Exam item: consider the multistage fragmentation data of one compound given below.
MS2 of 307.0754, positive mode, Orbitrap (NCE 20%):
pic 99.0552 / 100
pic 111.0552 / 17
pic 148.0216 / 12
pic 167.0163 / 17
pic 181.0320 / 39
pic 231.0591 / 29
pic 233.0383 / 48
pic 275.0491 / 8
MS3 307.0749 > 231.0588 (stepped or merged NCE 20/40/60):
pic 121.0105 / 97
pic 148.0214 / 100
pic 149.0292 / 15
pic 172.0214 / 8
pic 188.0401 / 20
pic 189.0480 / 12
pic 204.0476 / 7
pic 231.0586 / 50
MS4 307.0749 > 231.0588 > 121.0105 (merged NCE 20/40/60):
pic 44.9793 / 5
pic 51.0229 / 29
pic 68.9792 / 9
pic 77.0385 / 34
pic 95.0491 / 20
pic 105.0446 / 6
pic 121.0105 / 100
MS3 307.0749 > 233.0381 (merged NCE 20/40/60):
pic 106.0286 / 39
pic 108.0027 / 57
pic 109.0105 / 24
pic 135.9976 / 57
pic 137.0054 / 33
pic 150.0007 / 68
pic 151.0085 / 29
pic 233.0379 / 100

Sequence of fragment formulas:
C14H15N2O4S+ -(C2H4O3)-> C12H11N2OS+ -(C5H6N2O)-> C7H5S+
C14H15N2O4S+ -(C3H6O2)-> C11H9N2O2S+
Adduct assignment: [M+H]+
What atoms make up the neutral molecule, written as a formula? C14H14N2O4S
Structure, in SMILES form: COC(=O)c1ccccc1SCC(=O)Nc1cc(C)on1
